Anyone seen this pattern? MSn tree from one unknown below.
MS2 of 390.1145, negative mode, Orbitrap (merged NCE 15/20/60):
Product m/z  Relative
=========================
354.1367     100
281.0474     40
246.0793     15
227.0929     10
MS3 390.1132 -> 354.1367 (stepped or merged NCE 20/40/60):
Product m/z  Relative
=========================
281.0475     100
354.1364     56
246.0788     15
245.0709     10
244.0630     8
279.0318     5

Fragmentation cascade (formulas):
C20H22Cl2N3O- -(ClH)-> C20H21ClN3O-
Question: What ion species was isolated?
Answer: [M+Cl]-
Question: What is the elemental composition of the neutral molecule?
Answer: C20H22ClN3O
Question: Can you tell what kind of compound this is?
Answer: Quinolines and derivatives / Aminoquinolines and derivatives
Question: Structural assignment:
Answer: c1cc(Nc2ccnc3cc(Cl)ccc23)cc(CN(CC)CC)c1O
Question: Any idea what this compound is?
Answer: amodiaquine
